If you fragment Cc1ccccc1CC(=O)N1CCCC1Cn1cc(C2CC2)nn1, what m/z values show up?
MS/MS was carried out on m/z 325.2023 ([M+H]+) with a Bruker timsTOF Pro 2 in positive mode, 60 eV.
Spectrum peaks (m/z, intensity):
strong (>30%): 84.0816 [C5H10N+] 105.0706 [C8H9+]
medium (5-30%): 77.0394 [C6H5+] 79.0551 [C6H7+] 103.0549 [C8H7+] 216.1391 [C14H18NO+]
Collision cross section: 169.8
